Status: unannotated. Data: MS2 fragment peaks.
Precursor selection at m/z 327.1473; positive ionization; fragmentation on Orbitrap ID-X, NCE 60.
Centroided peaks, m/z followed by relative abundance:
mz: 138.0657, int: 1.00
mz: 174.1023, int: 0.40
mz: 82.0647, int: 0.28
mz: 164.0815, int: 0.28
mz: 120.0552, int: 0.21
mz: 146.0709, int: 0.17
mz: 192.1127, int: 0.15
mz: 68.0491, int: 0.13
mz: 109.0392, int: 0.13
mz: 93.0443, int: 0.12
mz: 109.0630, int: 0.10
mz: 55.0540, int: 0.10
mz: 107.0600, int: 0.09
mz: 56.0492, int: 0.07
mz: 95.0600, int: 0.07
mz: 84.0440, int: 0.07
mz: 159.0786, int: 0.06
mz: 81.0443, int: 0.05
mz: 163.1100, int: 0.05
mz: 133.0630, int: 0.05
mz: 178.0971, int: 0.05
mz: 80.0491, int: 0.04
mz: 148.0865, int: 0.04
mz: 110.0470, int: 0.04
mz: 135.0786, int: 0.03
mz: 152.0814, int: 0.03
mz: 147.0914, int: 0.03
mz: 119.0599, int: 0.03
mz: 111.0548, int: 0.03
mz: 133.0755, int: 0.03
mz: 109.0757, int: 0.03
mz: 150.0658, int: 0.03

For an [M+H]+ ion, the uncharged species has mass 327.1473 - 1.0073 = 326.1400 Da.
Against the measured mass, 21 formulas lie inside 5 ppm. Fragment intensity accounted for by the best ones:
C14H19FN4O4 +3.0 ppm, 100%
C14H22N4O3S -3.8 ppm, 100%
C10H18N10OS +4.4 ppm, 100%
Fragment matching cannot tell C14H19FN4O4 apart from C14H22N4O3S; the correct formula is C14H22N4O3S (-3.8 ppm, RDBE 6).
Breaking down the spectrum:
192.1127 C10H14N3O+, loss of C4H9NO2S
174.1023 C10H12N3+, loss of C4H11NO3S
164.0815 C8H10N3O+, loss of C6H13NO2S
146.0709 C8H8N3+, loss of C6H15NO3S
138.0657 C6H8N3O+, loss of C8H15NO2S
120.0552 C6H6N3+, loss of C8H17NO3S
82.0647 C5H8N+, loss of C9H15N3O3S
Hence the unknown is O=S(=O)(C1CCN(c2nccc(CO)n2)CC1)N1CCCC1, corresponding to C14H22N4O3S.
